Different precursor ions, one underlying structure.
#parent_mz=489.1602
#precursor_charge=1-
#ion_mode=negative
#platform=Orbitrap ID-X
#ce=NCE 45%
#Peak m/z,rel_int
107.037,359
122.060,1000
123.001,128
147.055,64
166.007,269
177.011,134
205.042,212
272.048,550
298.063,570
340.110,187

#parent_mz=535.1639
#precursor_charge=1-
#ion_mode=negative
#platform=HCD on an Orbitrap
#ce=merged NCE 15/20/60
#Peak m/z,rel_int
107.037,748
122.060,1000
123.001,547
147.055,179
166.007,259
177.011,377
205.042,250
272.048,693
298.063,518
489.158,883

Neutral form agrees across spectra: 490.1675 from 489.1602 as [M-H]-, 490.1657 from 535.1639 as [M+HCOO]-.
What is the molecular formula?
C26H26N4O4S
Formula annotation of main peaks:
from the [M+HCOO]- precursor, 489.158 C26H25N4O4S-, 177.011 C8H5N2OS-, 166.007 C6H4N3OS-, 123.001 C5H3N2S-, 122.060 C7H8NO-
What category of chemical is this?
Organoheterocyclic compounds > Thienopyrimidines
Structural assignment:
COc1cccc(NC(=O)C2CCCN(c3nc4ccsc4c(=O)n3-c3cccc(OC)c3)C2)c1
Compound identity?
N-(3-METHOXYPHENYL)-1-[3-(3-METHOXYPHENYL)-4-OXO-3H,4H-THIENO[3,2-D]PYRIMIDIN-2-YL]PIPERIDINE-3-CARBOXAMIDE
